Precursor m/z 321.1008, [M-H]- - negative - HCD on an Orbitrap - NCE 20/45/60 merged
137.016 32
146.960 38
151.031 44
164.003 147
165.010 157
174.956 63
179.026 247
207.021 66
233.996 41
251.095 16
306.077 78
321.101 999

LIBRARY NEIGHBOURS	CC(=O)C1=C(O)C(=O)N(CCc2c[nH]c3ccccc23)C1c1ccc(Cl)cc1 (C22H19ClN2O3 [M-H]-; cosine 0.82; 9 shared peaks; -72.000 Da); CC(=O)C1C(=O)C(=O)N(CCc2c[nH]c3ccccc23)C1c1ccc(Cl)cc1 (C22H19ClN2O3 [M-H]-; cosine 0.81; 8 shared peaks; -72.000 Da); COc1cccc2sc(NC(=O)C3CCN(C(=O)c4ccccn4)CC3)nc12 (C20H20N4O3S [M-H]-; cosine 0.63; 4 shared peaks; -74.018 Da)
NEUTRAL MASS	322.1084
CANDIDATE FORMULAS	C16H19ClN2O3 (-1.1 ppm), C7H21ClFN6O3P (-1.4 ppm), C11H19ClF4N2O2 (+3.0 ppm); 29 CHNOPSFCl formulas within 5 ppm
FORMULA	C16H19ClN2O3
FRAGMENTS	306.077 C15H15ClN2O3-; 233.996 C11H5ClNO3-; 164.003 C9H5ClO-; 137.016 C8H6Cl-
SMILES	CC(=O)C1=C(O)C(=O)N(CCN(C)C)C1c1ccc(Cl)cc1
